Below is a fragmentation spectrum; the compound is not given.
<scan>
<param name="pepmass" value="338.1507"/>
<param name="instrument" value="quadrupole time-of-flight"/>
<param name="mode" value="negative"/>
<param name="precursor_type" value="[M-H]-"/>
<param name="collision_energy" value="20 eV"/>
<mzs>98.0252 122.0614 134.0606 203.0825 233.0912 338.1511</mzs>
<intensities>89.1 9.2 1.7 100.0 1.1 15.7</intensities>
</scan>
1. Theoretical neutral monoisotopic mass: 339.1583
2. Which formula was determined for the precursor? C19H20N3O3-
3. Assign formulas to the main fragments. 203.0825 C11H11N2O2-, 122.0614 C7H8NO-, 98.0252 C4H4NO2-
4. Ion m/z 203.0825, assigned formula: C11H11N2O2-
5. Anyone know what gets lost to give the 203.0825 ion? C8H9NO
6. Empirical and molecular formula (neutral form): C19H21N3O3
7. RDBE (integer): 11
8. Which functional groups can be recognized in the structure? amide, lactam, benzene ring, pyridine
9. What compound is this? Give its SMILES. Cc1cc(C)c(CNC(=O)C2CC(=O)N(c3ccccc3)C2)c(=O)[nH]1
10. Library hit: N-[(4,6-dimethyl-2-oxo-1,2-dihydropyridin-3-yl)methyl]-5-oxo-1-phenylpyrrolidine-3-carboxamide
